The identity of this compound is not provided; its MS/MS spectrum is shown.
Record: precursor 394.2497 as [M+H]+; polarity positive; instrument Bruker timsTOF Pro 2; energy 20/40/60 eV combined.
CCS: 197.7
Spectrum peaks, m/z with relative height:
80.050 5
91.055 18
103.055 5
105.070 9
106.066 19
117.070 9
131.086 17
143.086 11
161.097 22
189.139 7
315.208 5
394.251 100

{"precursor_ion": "C24H32N3O2+", "fragments": "161.097 C11H13O+, 143.086 C11H11+, 131.086 C10H11+, 106.066 C7H8N+, 91.055 C7H7+", "formula": "C24H31N3O2", "rdbe": "11", "groups": "amide, tertiary amine, benzene ring, pyridine, piperidine", "smiles": "C1(NC(=O)C2(c3ccccc3)CCOCC2)CCN(C(C)c2ccncc2)CC1"}
